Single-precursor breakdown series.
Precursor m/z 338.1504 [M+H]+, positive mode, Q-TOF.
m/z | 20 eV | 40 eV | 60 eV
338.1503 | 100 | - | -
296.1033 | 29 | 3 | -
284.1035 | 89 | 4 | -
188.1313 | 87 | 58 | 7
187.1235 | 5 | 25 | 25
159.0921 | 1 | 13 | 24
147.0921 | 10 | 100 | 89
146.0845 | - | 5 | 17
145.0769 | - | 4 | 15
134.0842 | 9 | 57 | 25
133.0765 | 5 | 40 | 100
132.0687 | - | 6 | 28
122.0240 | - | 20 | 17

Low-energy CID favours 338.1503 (C19H20N3O3+), whereas high-energy CID favours 133.0765 (C8H9N2+).
FRAGMENTS	296.1033 C16H14N3O3+, 284.1035 C15H14N3O3+, 188.1313 C12H16N2+, 187.1235 C12H15N2+, 159.0921 C10H11N2+, 147.0921 C9H11N2+, 146.0845 C9H10N2+, 145.0769 C9H9N2+
FORMULA	C19H19N3O3
SMILES	O=C(O)c1ccc(C(=O)N2CCN(CC3CC3)c3ccccc32)nc1
